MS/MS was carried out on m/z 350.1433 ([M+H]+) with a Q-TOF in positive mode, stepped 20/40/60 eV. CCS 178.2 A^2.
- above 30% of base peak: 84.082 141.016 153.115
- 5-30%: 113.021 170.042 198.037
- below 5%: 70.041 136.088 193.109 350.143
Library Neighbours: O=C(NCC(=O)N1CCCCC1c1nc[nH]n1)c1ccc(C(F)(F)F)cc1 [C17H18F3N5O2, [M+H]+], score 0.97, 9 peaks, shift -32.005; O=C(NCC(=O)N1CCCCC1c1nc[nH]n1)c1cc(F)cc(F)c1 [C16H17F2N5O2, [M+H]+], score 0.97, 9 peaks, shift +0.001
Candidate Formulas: C16H17F2N5O2 (+2.8 ppm), C21H20ClN3 (+4.1 ppm), C12H26Cl2FN3O3 (+7.2 ppm), C13H23F4NO3S (+7.3 ppm), C9H22F2N5O5P (+9.6 ppm); 63 CHNOPSFCl formulas within 10 ppm
Formula: C16H17F2N5O2
Smiles: C1CCN(C(=O)CNC(=O)c2ccc(F)cc2F)C(c2nc[nH]n2)C1
